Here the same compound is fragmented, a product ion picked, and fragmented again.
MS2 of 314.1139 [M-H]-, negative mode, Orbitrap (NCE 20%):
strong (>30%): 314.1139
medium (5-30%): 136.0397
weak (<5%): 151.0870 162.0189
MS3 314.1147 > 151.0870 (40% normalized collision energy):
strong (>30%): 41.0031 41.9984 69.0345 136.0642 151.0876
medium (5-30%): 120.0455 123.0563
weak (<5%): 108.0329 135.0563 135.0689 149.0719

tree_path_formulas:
C16H16N3O4- -(C8H5NO3)-> C8H11N2O-
Formula: C16H17N3O4. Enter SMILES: c1(C(=O)Nc2ccc(C(=O)O)cc2)c(CC)c(CC)n[nH]c1=O.
